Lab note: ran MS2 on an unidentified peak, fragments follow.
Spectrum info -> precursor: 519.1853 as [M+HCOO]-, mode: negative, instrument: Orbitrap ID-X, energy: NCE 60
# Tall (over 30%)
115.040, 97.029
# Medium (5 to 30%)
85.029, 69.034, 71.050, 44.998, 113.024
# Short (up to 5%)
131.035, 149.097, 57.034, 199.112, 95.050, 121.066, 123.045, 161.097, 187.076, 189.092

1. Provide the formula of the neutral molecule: C25H30O9
2. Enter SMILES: C=C1CC(OC(=O)C(=CCO)COC(=O)C(C)=CCO)C2C(=C)C(=O)OC2C2C(C)C(=O)CC12
3. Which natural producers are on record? Perityle vaseyi, Perityle emoryi
